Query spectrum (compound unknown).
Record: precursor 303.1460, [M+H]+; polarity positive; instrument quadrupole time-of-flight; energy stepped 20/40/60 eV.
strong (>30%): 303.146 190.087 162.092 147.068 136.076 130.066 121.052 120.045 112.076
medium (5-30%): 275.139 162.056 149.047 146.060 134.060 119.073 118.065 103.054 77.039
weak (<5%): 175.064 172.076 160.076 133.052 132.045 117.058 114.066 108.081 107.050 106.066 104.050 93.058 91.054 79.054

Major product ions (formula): 162.092 C10H12NO+; 136.076 C8H10NO+; 120.045 C7H6NO+
Give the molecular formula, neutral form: C15H18N4O3
Any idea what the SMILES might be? COc1ccccc1N1CCC(n2cc(CCO)nn2)C1=O
